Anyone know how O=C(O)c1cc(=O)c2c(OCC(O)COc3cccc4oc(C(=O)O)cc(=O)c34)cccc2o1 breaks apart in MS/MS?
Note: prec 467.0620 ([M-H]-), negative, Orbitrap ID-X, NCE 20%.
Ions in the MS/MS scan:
ABUNDANT (> 30 %) | 379.081 [C21H15O7-]
LESS ABUNDANT (5–30 %) | 187.039 [C11H7O3-] 305.044
LOW ABUNDANCE (≤ 5 %) | 109.029 135.008 161.023 [C9H5O3-] 175.039 [C10H7O3-] 185.023 [C11H5O3-] 205.049 [C11H9O4-] 277.049 322.047 335.091 [C20H15O5-] 351.086 [C20H15O6-] 361.070 [C21H13O6-] 467.061 [C23H15O11-]
